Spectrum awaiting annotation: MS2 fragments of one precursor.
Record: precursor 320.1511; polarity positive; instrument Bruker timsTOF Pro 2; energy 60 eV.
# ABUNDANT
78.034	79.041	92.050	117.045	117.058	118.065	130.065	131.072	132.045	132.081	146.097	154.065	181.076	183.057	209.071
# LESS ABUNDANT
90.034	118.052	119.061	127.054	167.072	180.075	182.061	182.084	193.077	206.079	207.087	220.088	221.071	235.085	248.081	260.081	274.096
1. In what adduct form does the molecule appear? [M+H]+
2. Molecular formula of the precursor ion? C18H18N5O+
3. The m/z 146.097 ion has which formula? C10H12N+
4. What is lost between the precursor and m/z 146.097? C8H6N4O
5. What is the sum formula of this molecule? C18H17N5O
6. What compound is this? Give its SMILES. CC1Cc2ccccc2N(C(=O)c2cncc(-n3ccnn3)c2)C1
